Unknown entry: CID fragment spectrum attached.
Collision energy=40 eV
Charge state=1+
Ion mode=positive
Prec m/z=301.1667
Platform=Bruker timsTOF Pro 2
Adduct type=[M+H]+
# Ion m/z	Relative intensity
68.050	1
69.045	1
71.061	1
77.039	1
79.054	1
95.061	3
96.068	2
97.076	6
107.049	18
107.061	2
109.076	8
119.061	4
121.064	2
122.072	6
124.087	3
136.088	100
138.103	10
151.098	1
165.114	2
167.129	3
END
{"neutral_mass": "300.1586", "precursor_ion": "C16H21N4O2+", "formula": "C16H20N4O2", "smiles": "CN(Cc1cnc(N(C)C)nc1)C(=O)Cc1ccccc1O"}
